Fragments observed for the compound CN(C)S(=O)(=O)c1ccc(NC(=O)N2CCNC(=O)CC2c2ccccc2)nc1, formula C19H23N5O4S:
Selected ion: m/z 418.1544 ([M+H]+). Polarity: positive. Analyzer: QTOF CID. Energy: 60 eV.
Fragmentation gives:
	77.0387:71
	78.0345:131
	86.0605:183
	94.0529:77
	95.0606:82
	103.0549:588
	105.0703:85
	108.0121:70
	109.0400:89
	111.0563:102
	120.0326:409
	121.0400:324
	131.0499:1000
	136.0270:104
	137.0351:259
	174.0923:493
	175.0900:159
	185.0026:242
	202.0654:80
	228.0442:244
CCS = 198.8
